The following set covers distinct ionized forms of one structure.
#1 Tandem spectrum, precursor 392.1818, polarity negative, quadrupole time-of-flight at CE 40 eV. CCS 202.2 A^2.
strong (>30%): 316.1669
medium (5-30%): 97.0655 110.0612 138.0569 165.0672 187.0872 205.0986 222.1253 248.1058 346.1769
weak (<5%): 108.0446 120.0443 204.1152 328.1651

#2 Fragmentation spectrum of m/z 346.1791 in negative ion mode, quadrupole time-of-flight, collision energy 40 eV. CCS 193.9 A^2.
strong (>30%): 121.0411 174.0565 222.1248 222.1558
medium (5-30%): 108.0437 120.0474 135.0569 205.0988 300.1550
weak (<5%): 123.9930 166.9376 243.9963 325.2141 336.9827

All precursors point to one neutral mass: 347.1836 from 392.1818 as [M+HCOO]-; 347.1864 from 346.1791 as [M-H]-.
formula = C18H25N3O4
fragments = from the [M-H]- precursor, 222.1248 C11H16N3O2-, 174.0565 C10H8NO2-, 135.0569 C7H7N2O-, 121.0411 C6H5N2O-, 120.0474 C7H6NO-
smiles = O=C(CC1=CCOCC1)NCC1CC(c2nc(C3CC3)no2)CC1O
